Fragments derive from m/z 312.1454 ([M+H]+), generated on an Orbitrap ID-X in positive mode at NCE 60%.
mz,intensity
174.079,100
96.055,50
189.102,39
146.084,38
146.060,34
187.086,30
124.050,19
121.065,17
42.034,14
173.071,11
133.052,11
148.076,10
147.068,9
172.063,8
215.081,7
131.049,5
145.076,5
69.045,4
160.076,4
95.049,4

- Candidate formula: C16H17N5O2
- Present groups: amide, methoxy, benzene ring, pyrazole
- Proposed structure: COc1ccc(-c2cc(C(=O)Nc3cnn(C)c3)n(C)n2)cc1
- Which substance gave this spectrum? 3-(4-methoxyphenyl)-1-methyl-N-(1-methyl-1H-pyrazol-4-yl)-1H-pyrazole-5-carboxamide
